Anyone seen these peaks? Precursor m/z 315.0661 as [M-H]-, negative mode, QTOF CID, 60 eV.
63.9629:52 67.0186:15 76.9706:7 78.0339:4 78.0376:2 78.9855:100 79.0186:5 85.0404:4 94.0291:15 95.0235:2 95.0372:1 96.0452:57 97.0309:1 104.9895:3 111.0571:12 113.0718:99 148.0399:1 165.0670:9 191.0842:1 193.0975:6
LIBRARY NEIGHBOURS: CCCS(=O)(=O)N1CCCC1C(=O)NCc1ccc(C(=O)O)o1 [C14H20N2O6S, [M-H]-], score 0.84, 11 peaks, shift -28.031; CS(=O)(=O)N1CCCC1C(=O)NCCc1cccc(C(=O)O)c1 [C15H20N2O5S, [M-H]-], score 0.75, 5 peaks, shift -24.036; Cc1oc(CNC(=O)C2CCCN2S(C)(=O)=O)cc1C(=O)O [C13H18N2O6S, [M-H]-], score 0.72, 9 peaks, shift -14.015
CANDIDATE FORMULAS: C12H16N2O6S (+1.5 ppm), C8H10ClFN10O (+7.0 ppm), C16H16N2OS2 (+9.4 ppm), C8H18ClN4O5P (+9.6 ppm); 76 CHNOPSFCl formulas within 10 ppm
FORMULA: C12H16N2O6S
FRAGMENTS: 113.0718 C5H9N2O-, 96.0452 C5H6NO-, 78.9855 CH3O2S-, 67.0186 C4H3O-, 63.9629 O2S-
SMILES: CS(=O)(=O)N1CCCC1C(=O)NCc1ccc(C(=O)O)o1
